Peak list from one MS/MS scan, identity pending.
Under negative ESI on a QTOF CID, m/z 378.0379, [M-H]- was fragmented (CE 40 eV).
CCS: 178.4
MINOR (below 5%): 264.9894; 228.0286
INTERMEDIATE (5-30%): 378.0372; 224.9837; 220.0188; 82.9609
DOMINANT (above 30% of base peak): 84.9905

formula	C13H12F3N3O5S
smiles	CCOC(=O)c1cc(NS(=O)(=O)c2ccccc2OC(F)(F)F)[nH]n1
